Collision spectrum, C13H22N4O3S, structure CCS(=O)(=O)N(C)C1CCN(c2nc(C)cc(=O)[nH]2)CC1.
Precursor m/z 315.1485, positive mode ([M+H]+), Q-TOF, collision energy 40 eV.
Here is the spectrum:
+++ [> 30 %]:
138.0667 192.1136
++ [5–30 %]:
84.0815 109.0403 163.0748 164.0822 176.0823 190.0982
Ion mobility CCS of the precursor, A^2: 166.8
